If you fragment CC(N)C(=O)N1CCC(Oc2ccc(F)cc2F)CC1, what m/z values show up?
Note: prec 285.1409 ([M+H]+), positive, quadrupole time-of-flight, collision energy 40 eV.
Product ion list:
67.0542 : 2 C5H7+
82.0645 : 5 C5H8N+
84.0805 : 100 C5H10N+
214.1037 : 28 C11H14F2NO+
Collision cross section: 163.5
